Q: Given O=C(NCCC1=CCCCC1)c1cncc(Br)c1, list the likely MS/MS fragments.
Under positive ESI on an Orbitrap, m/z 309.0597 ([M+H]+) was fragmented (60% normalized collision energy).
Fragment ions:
      M/Z      Int. Annotation
 212.9659       100 C7H6BrN2O+
 185.9550        45 C6H5BrNO+
 157.9600        41  C5H5BrN+
 156.9521        29  C5H4BrN+
 134.0474        23  C7H6N2O+
 200.9659        20 C6H6BrN2O+
 183.9392        17 C6H3BrNO+
 184.9709        17 C6H6BrN2+
  67.0541        16     C5H7+
  79.0415        13    C5H5N+
